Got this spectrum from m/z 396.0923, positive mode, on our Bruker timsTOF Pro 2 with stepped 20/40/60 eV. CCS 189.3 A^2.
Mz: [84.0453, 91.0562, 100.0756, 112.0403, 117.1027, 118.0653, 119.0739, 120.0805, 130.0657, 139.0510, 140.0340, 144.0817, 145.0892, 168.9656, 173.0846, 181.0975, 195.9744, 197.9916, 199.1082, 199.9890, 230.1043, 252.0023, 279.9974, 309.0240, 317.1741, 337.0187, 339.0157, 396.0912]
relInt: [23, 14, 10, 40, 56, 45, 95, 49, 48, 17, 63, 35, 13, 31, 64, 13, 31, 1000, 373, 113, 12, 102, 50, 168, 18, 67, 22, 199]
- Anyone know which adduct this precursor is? [M+H]+
- What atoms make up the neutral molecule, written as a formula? C17H22BrN3O3
- SMILES: CCCNC(=O)CNC(=O)C1CC(=O)N(c2ccc(Br)c(C)c2)C1
